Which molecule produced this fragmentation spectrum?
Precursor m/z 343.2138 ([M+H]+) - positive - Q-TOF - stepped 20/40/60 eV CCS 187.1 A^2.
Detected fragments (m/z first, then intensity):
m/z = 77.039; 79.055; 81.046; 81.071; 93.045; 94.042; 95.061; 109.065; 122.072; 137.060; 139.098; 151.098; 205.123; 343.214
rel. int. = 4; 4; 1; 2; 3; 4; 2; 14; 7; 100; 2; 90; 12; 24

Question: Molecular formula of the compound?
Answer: C19H26N4O2
Question: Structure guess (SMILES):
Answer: COc1ccc(CNc2nccc(N(C)C)n2)c(OC2CCCC2)c1
